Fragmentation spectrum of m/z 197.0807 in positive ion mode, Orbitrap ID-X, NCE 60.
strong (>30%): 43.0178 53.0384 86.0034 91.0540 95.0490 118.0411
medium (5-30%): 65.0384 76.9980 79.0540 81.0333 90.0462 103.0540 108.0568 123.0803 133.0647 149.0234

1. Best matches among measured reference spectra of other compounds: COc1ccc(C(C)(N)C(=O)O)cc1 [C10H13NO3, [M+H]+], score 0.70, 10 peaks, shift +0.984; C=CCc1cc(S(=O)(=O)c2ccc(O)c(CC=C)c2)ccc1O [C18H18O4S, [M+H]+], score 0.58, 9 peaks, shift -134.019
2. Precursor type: [M+H]+
3. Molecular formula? C10H12O4
4. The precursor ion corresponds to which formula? C10H13O4+
5. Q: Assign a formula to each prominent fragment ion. 118.0411 C8H6O+, 103.0540 C8H7+, 95.0490 C6H7O+, 91.0540 C7H7+, 43.0178 C2H3O+
6. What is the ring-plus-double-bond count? 5
7. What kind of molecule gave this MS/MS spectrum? Organooxygen compounds / Carbonyl compounds
8. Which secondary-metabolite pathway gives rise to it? Polyketides / Phloroglucinols / Acyl phloroglucinols
9. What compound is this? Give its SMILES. COc1cc(O)c(C(C)=O)c(OC)c1
10. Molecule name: Xanthoxylin
